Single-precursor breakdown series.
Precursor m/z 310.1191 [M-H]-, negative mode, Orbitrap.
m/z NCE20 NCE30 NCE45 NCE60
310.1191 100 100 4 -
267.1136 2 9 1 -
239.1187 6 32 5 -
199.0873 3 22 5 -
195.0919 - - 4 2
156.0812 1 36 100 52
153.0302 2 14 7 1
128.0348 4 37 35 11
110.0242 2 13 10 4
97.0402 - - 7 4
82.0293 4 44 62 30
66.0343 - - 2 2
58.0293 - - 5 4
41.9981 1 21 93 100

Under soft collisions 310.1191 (C17H16N3O3-) leads; under hard collisions 41.9981 (CNO-) leads.
- Interpreted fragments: 239.1187 C15H15N2O-, 199.0873 C12H11N2O-, 156.0812 C11H10N-, 153.0302 C6H5N2O3-, 110.0242 C5H4NO2-, 82.0293 C4H4NO-, 41.9981 CNO-
- Best-fit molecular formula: C17H17N3O3
- Write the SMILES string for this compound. Cc1ccc2nc(C)cc(C(=O)NC3CCC(=O)NC3=O)c2c1
